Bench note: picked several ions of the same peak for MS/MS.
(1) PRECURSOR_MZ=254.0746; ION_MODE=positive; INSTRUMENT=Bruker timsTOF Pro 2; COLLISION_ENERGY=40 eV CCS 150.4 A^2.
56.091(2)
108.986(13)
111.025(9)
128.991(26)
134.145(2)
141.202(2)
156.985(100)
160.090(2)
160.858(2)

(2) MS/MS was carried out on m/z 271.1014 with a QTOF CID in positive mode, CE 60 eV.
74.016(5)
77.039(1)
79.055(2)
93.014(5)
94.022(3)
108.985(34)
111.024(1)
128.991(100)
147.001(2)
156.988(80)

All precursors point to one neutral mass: 270.0939 from 254.0746 as [M+H-NH3]+, 270.0941 from 271.1014 as [M+H]+.
Question: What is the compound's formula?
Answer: C13H16ClFN2O
Question: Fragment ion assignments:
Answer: from the [M+H]+ precursor, 128.991 C6H3ClF+; 93.014 C6H2F+
Question: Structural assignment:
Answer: CC1C(N)CCCN1C(=O)c1ccc(Cl)cc1F
Question: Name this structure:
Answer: rac-(2R,3R)-1-(4-chloro-2-fluorobenzoyl)-2-methylpiperidin-3-amine
